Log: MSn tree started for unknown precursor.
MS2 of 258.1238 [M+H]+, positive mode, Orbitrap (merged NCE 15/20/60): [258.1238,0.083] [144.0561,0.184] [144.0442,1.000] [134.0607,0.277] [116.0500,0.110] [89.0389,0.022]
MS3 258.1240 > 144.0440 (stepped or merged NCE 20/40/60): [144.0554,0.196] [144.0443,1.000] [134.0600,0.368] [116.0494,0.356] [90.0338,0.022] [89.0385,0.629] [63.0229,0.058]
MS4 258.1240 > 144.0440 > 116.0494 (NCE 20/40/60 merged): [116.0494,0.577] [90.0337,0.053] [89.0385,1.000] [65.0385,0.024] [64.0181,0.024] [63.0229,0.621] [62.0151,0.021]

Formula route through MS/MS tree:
C14H16N3O2+ -(C5H10N2O)-> C9H6NO+ -(CO)-> C8H6N+
formula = C14H15N3O2
smiles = O=C1CN(C(=O)c2ccc3cc[nH]c3c2)CCCN1
